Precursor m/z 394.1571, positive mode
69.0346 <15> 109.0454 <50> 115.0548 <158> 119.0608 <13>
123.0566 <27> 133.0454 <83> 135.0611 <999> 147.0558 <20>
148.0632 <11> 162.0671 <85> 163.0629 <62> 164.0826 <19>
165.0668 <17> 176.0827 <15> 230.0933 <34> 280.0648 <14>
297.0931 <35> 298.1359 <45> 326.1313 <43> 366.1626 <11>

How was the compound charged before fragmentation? [M+H]+. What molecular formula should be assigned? C22H20FN3O3. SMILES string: O=C(Nc1ccc(OCc2noc(C3CC3)n2)cc1)C1(c2ccc(F)cc2)CC1. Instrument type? Bruker timsTOF Pro 2. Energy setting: 40 eV. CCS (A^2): 204.7.
